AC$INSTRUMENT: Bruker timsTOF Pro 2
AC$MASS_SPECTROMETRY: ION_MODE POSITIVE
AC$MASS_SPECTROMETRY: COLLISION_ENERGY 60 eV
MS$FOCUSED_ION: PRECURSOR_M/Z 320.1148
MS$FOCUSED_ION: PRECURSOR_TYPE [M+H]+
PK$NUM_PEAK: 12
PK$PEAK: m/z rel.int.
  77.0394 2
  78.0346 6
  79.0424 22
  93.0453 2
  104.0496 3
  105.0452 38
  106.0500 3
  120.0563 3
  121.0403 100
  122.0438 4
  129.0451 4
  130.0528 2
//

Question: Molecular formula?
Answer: C17H13N5O2
Question: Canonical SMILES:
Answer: Cc1noc2nc(C3CC3)cc(-c3nc(-c4ccncc4)no3)c12
